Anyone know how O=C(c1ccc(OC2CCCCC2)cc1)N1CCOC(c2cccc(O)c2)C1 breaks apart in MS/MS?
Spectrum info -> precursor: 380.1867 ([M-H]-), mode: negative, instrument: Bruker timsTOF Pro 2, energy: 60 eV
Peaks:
92.027	100	C6H4O-
93.035	59	C6H5O-
106.042	14	C7H6O-
120.022	38	C7H4O2-
121.030	60	C7H5O2-
132.045	19	C8H6NO-
133.053	19	C8H7NO-
135.045	13	C8H7O2-
148.077	37	C9H10NO-
174.055	48	C10H8NO2-
178.088	77	C10H12NO2-
266.081	20	C16H12NO3-
Collision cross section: 192.3
